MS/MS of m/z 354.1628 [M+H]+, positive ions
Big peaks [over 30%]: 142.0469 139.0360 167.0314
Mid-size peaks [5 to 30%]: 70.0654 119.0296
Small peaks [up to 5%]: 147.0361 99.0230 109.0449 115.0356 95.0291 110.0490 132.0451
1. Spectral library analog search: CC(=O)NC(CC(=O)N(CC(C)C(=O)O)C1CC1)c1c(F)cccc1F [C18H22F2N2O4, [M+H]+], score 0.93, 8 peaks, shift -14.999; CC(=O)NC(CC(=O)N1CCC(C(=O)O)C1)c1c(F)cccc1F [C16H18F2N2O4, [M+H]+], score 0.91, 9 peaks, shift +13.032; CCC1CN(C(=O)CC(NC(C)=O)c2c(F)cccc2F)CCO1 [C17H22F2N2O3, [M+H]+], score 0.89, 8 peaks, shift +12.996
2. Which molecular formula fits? C17H21F2N3O3
3. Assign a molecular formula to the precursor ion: C17H22F2N3O3+
4. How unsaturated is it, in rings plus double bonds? 8
5. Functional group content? amide; benzene ring; pyrrolidine; aryl fluoride
6. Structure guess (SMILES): CNC(=O)C1CCCN1C(=O)CC(NC(C)=O)c1c(F)cccc1F
7. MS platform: Bruker timsTOF Pro 2
8. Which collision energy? 60 eV
9. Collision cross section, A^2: 179.2
